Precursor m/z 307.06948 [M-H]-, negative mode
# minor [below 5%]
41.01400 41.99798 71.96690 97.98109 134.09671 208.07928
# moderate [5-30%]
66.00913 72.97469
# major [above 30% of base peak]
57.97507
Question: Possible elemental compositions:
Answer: C20H14ClF (-0.2 ppm), C13H16N4OS2 (+0.7 ppm), C18H10F2N2O (+2.1 ppm), C10H20ClF2O4P (+3.8 ppm); 36 CHNOPSFCl formulas within 5 ppm
Question: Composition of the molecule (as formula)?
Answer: C13H16N4OS2
Question: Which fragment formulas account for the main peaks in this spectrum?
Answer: 72.97469 C2HOS-; 57.97507 CNS-
Question: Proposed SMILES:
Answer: CCc1cccc(C)c1NC(=O)CSc1nnc(N)s1
Question: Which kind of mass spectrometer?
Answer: Orbitrap ID-X
Question: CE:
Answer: NCE 60
